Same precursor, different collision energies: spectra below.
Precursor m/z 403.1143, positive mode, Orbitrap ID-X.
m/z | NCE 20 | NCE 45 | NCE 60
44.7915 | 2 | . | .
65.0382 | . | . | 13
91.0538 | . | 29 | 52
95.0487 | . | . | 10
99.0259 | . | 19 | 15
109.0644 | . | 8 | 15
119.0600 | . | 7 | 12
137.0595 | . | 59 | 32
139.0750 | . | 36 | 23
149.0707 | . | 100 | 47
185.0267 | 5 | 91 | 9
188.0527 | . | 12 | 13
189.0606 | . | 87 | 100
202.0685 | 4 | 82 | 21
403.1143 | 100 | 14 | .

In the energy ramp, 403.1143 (C20H23N2O3S2+) starts as the base peak and 189.0606 (C11H11NS+) ends as it.
Precursor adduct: [M+H]+
Major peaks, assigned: 202.0685 C12H12NS+, 189.0606 C11H11NS+, 188.0527 C11H10NS+, 185.0267 C8H9O3S+, 109.0644 C7H9O+, 91.0538 C7H7+
Formula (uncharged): C20H22N2O3S2
Inferred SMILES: COc1ccc(S(=O)(=O)NCCc2sc(-c3ccccc3)nc2C)cc1C
